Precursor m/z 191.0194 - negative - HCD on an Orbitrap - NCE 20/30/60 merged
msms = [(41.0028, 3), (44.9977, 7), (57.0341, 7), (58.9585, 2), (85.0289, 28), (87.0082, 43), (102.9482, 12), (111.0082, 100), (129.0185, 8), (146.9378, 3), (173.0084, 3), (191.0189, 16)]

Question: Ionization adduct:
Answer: [M-H]-
Question: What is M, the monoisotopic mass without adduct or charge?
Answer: 192.0270
Question: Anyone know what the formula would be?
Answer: C6H8O7
Question: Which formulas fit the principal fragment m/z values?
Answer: 129.0185 C5H5O4-, 111.0082 C5H3O3-, 87.0082 C3H3O3-, 85.0289 C4H5O2-, 57.0341 C3H5O-, 44.9977 CHO2-
Question: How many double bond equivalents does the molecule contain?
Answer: 3
Question: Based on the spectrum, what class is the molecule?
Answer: Organic acids and derivatives > Carboxylic acids and derivatives > Tricarboxylic acids and derivatives
Question: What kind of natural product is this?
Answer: Fatty acids / Fatty Acids and Conjugates
Question: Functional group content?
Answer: carboxylic acid, alcohol
Question: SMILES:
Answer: O=C(O)CC(O)(CC(=O)O)C(=O)O
Question: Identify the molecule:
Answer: citric acid
